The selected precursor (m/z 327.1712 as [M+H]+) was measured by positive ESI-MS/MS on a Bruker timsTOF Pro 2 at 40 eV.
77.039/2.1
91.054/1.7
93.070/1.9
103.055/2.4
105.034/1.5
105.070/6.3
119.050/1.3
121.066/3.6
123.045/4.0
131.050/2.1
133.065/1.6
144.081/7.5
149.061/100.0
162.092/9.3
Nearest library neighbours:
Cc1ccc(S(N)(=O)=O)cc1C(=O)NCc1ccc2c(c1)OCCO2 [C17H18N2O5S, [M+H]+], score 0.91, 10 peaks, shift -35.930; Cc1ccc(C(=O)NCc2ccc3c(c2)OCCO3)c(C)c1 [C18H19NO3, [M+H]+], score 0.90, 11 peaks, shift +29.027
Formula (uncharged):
C19H22N2O3
Product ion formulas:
162.092 C10H12NO+; 149.061 C9H9O2+; 144.081 C10H10N+
Can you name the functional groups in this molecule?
amide, secondary amine, benzene ring
Candidate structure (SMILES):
CNCCc1ccccc1C(=O)NCc1ccc2c(c1)OCCO2
